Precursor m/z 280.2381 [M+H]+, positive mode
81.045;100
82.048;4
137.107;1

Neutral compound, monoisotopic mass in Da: 279.2311
Formulas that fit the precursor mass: C16H29N3O (-0.9 ppm), C9H26FN9 (+4.7 ppm), C13H30FN3O2 (-4.9 ppm)
Formula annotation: C16H29N3O
To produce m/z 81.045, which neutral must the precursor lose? C12H25NO
Rings/DBs: 4
Assigned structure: CC(C)Cn1cc(CNCC2CCOC2C(C)C)cn1
What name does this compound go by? {[1-(2-methylpropyl)-1H-pyrazol-4-yl]methyl}({[(2R,3R)-2-(propan-2-yl)oxolan-3-yl]methyl})amine
MS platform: Bruker timsTOF Pro 2
Which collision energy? 60 eV
Collision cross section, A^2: 173.9
